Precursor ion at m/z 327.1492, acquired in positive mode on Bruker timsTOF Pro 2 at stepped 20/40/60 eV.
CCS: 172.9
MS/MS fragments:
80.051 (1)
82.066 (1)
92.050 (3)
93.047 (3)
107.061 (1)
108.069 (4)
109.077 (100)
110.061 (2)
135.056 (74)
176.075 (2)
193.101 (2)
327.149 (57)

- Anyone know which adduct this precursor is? [M+H]+
- Annotated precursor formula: C14H23N4O3S+
- Give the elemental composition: C14H22N4O3S
- What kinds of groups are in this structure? sulfonamide; urea; pyridine; piperidine
- Predicted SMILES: Cc1cnccc1NC(=O)NCC1CCN(S(C)(=O)=O)CC1
